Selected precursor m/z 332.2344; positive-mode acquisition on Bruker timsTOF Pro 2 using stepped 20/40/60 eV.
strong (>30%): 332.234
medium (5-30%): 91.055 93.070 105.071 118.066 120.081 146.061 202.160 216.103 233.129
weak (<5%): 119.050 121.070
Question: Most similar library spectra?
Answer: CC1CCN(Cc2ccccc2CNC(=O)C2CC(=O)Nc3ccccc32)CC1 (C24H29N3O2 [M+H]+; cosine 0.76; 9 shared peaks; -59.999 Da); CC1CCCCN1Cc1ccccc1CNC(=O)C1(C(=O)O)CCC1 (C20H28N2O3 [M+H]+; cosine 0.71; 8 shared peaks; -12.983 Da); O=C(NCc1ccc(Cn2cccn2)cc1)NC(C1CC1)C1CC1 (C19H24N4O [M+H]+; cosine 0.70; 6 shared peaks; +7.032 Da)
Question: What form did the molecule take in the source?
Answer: [M+H]+
Question: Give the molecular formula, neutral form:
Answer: C19H29N3O2
Question: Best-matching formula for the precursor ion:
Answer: C19H30N3O2+
Question: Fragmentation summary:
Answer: 216.103 C13H14NO2+, 146.061 C9H8NO+, 120.081 C8H10N+
Question: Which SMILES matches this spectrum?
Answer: CC(CC(N)=O)C(=O)NCc1ccccc1CN1CCCCCC1
